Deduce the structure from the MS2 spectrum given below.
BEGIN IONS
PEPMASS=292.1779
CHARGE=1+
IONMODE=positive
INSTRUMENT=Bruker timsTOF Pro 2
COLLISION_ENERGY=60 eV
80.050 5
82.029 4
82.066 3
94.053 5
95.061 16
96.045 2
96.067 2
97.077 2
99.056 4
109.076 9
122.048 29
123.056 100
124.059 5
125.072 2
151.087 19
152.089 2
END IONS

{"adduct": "[M+H]+", "formula": "C14H21N5O2", "name": "1-[1-(1-ethyl-3,5-dimethyl-1H-pyrazole-4-carbonyl)azetidin-3-yl]imidazolidin-2-one", "smiles": "CCn1nc(C)c(C(=O)N2CC(N3CCNC3=O)C2)c1C"}
